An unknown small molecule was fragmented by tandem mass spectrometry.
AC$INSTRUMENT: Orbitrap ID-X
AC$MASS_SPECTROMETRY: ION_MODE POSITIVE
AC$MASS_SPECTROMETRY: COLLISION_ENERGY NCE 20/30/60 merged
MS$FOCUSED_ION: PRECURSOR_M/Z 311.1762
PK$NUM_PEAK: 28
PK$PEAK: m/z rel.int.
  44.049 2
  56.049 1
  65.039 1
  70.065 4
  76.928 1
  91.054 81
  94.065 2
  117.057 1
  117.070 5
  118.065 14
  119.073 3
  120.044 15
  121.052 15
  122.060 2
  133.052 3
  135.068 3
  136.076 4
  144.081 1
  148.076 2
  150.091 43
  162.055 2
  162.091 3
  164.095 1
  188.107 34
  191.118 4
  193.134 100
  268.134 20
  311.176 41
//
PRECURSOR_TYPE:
[M+H]+
Composition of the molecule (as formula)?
C19H22N2O2
Enter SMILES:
COc1ccccc1N1CCN(C(=O)Cc2ccccc2)CC1
Structure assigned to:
PTGR2-IN-1
